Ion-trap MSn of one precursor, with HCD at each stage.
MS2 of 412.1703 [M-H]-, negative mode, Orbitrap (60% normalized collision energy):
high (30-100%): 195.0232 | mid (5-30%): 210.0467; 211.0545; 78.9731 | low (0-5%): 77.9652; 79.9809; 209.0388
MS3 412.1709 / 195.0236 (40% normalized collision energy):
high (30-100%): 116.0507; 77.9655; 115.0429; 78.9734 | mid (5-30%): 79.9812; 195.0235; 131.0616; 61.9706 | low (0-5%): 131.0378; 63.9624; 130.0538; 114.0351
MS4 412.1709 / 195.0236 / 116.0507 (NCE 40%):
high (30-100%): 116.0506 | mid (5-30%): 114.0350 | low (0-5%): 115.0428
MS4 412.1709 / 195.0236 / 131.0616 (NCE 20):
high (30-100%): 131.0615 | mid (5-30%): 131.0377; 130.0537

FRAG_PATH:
C22H26N3O3S-, minus C14H19NO gives C8H7N2O2S-, minus HNO2S gives C8H6N-
- Determine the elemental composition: C22H27N3O3S
- Identify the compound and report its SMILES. Cc1cc(C)c2c(c1)N(CC(=O)N1c3ccc(S(N)(=O)=O)cc3CC1C)CCC2
